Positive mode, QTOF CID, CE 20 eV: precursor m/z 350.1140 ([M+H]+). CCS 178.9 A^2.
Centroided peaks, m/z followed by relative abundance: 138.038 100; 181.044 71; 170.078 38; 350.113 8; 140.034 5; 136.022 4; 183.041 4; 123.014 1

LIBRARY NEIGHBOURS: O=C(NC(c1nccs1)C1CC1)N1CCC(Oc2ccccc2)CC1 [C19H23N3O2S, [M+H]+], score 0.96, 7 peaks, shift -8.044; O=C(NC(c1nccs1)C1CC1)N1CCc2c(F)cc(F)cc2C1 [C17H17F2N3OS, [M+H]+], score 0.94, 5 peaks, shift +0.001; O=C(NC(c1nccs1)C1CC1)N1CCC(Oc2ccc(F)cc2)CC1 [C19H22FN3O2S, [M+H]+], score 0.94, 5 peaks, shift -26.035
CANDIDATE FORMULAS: C12H20F4NO4P (+0.3 ppm), C11H25ClFN3O2S2 (+1.9 ppm), C17H17F2N3OS (+2.0 ppm), C13H23ClF3NO2S (-6.6 ppm); 86 CHNOPSFCl formulas within 10 ppm
FORMULA: C17H17F2N3OS
SMILES: O=C(NC(c1nccs1)C1CC1)N1CCc2c(F)ccc(F)c2C1
